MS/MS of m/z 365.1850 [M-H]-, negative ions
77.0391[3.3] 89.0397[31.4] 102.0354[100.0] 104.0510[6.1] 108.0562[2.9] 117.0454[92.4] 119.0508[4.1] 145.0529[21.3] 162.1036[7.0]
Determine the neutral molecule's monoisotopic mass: 366.1917
Write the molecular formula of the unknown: C18H22N8O
Compound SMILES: C1CC(NC(=O)Cn2nnc(-c3ccccc3)n2)Cn2c1nnc2C(C)C
Instrument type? Bruker timsTOF Pro 2
Collision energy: 60 eV
CCS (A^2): 196.0
